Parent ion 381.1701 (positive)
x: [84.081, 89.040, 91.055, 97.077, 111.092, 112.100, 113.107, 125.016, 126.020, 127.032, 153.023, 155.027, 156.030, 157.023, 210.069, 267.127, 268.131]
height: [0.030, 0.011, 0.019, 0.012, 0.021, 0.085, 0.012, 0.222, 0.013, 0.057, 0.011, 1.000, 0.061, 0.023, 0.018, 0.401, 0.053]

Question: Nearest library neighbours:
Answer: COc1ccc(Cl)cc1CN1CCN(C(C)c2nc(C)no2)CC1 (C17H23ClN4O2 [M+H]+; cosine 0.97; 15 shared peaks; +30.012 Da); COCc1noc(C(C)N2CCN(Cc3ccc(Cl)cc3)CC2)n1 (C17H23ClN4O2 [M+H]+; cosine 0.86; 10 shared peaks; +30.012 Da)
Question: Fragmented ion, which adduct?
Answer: [M+H]+
Question: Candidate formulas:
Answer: C14H26F2N6S2 (-0.1 ppm), C18H25ClN4O3 (+3.4 ppm), C13H25ClF4N4O2 (+6.9 ppm), C21H23F3O3 (+7.6 ppm), C19H25F5S (+8.2 ppm); 97 CHNOPSFCl formulas within 10 ppm
Question: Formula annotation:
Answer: C18H25ClN4O3
Question: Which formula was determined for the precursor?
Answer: C18H26ClN4O3+
Question: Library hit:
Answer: 1-[(5-chloro-2-methoxyphenyl)methyl]-4-{1-[3-(methoxymethyl)-1,2,4-oxadiazol-5-yl]ethyl}piperazine
Question: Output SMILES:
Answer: c1c(Cl)ccc(OC)c1CN1CCN(C(C)c2nc(COC)no2)CC1
Question: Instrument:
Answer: Bruker timsTOF Pro 2
Question: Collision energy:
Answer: 40 eV
Question: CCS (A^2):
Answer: 189.7
